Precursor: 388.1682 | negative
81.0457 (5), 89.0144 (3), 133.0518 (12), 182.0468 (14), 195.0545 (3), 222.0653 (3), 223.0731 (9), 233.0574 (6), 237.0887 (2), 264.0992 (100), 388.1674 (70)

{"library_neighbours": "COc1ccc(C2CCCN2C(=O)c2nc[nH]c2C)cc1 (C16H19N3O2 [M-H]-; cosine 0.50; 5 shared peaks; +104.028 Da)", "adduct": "[M-H]-", "neutral_mass": "389.1764", "candidate_formulas": "C20H24FN3O4 (+1.0 ppm), C21H20FN7 (-2.4 ppm), C14H25FN7O3P (+3.7 ppm); 47 CHNOPSFCl formulas within 5 ppm", "formula": "C21H20FN7", "fragments": "264.0992 C13H10N7-; 233.0574 C12H5N6-; 182.0468 C9H4N5-; 81.0457 C4H5N2-", "smiles": "CC(Nc1cc(-c2cnn(C)c2)cc(Nc2cnccn2)n1)c1ccc(F)cc1", "name": "ilginatinib", "instrument": "Orbitrap ID-X, MSn scans merged into one pseudo-MS2", "collision_energy": "merged NCE 20/40/45/60"}
